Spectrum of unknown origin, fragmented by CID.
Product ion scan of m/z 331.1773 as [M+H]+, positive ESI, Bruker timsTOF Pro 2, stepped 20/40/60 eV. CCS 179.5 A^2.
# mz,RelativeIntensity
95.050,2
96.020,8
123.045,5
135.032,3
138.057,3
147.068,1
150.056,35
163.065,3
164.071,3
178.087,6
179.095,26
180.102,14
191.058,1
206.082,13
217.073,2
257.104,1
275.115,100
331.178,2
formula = C17H22N4O3
smiles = c12ccc(OC)cc1N(C(=O)c1ncn(C(C)(C)C)n1)CC(C)O2
